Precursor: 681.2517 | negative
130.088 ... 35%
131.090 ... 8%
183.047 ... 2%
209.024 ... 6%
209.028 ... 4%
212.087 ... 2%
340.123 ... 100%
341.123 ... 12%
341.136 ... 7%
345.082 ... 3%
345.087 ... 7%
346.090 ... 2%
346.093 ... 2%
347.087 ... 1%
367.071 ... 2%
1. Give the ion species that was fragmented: [2M-H]-
2. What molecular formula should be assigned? C16H23NO5S
3. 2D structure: CCS(=O)(=O)c1cccc(CC(=O)NC(CC(C)C)C(=O)O)c1
4. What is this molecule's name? (2R)-2-{2-[3-(ethanesulfonyl)phenyl]acetamido}-4-methylpentanoic acid
5. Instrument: Bruker timsTOF Pro 2
6. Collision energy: stepped 20/40/60 eV
7. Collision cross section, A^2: 248.6
